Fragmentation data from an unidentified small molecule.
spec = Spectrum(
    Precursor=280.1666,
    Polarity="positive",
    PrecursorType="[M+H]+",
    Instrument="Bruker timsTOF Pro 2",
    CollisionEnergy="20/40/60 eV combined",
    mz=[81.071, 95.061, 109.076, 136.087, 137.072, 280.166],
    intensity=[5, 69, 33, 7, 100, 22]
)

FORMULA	C14H21N3O3
SMILES	c1(CCC(=O)NC2CCC(C(=O)O)CC2)ccn(C)n1
